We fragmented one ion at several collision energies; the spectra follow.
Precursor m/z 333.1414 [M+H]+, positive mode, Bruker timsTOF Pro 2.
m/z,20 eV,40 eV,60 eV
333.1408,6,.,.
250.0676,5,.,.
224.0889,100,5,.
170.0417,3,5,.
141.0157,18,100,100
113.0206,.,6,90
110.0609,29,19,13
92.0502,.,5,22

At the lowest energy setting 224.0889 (C12H12F2NO+) is the base peak; at the highest, 141.0157 (C7H3F2O+) is.
Major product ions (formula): 224.0889 C12H12F2NO+, 141.0157 C7H3F2O+, 113.0206 C6H3F2+
Formula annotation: C18H18F2N2O2
What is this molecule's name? 2-{[1-(3,4-difluorobenzoyl)piperidin-4-yl]oxy}-6-methylpyridine
What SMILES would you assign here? Cc1cccc(OC2CCN(C(=O)c3ccc(F)c(F)c3)CC2)n1
